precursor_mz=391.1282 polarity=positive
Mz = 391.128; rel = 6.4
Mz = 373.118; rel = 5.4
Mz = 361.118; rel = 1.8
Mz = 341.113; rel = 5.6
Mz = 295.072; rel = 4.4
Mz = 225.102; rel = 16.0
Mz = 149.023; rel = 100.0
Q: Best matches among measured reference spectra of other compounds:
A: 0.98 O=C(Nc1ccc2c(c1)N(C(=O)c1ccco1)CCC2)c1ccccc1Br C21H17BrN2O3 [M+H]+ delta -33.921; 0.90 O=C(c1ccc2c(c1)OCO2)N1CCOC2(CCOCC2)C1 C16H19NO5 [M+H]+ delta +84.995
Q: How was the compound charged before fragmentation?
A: [M+H]+
Q: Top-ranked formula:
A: C22H18N2O5
Q: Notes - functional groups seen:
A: amide; benzene ring; furan
Q: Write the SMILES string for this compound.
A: O=C(Nc1ccc2c(c1)N(C(=O)c1ccco1)CCC2)c1ccc2c(c1)OCO2
Q: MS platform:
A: Orbitrap ID-X
Q: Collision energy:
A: NCE 20%
